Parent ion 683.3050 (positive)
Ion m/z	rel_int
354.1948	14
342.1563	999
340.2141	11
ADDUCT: [2M+H]+
NEUTRAL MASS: 341.1488
FORMULA: C17H19N5O3
FRAGMENTS: 342.1563 C17H20N5O3+
INSTRUMENT: Bruker timsTOF Pro 2
COLLISION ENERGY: 20 eV
CCS: 245.6
